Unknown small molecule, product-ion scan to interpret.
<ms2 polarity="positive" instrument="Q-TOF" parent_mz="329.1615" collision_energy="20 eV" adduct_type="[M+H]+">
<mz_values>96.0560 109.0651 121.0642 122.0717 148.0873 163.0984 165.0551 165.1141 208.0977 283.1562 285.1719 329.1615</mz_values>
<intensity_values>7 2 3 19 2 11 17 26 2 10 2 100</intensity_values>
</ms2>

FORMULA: C17H20N4O3
SMILES: COc1cccc(C(C(=O)O)N2CCN(c3ncccn3)CC2)c1
NAME: 2-(3-methoxyphenyl)-2-[4-(pyrimidin-2-yl)piperazin-1-yl]acetic acid
